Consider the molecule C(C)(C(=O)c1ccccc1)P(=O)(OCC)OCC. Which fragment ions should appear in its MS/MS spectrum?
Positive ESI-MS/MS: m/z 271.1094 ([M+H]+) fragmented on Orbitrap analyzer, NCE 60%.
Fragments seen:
**major [30-100%]** 117.0696 [C9H9+], 115.0540 [C9H7+], 109.0046 [C2H6O3P+], 98.9839
**moderate [5-30%]** 159.0205 [C6H8O3P+], 136.9997, 105.0332 [C7H5O+], 91.0539 [C7H7+]
